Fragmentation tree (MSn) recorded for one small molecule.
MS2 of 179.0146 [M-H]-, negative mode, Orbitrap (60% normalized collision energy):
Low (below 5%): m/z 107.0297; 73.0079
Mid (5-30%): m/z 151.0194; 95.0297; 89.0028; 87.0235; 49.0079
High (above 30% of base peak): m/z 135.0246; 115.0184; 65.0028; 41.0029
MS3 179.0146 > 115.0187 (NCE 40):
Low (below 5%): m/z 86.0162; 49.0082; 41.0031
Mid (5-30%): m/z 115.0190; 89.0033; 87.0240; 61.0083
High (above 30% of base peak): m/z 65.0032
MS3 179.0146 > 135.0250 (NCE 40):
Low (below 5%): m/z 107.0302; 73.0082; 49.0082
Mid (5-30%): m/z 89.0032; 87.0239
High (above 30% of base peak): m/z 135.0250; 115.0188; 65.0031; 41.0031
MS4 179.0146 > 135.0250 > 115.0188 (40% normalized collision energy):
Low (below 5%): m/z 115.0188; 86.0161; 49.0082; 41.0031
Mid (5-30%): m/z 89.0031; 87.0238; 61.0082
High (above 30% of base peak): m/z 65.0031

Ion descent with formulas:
C9H4FO3- -(CHFO2)-> C8H3O-
C9H4FO3- -(CO2)-> C8H4FO- -(FH)-> C8H3O-
Q: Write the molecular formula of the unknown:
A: C9H5FO3
Q: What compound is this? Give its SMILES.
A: Fc1ccc2occ(C(=O)O)c2c1
